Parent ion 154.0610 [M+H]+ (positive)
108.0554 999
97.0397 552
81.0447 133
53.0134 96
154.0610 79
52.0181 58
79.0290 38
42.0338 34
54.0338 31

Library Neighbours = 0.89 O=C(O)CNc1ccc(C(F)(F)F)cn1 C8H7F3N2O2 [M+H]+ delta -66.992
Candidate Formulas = C6H7N3O2 (-0.7 ppm)
Formula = C6H7N3O2
Fragments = 108.0554 C5H6N3+; 81.0447 C4H5N2+; 79.0290 C4H3N2+; 42.0338 C2H4N+
Smiles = O=C(O)CNc1ncccn1
Instrument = Orbitrap ID-X, MSn scans merged into one pseudo-MS2
Collision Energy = merged NCE 20/30/40/60
